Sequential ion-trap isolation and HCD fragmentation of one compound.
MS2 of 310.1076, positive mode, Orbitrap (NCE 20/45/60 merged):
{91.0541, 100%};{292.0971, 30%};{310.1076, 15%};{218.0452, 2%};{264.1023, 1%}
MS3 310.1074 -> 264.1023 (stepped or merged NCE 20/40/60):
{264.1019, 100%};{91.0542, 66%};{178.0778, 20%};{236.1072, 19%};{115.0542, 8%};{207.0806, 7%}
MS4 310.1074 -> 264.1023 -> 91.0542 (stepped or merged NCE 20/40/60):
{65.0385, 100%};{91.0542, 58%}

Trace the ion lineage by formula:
C18H16NO4+ -(CH2O2)-> C17H14NO2+ -(C10H7NO2)-> C7H7+
What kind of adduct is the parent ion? [M+H]+
Predicted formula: C18H15NO4
Classification: Phenylpropanoids and polyketides > Coumarins and derivatives
Substance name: 7ACC2
Canonical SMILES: CN(Cc1ccccc1)c1ccc2cc(C(=O)O)c(=O)oc2c1
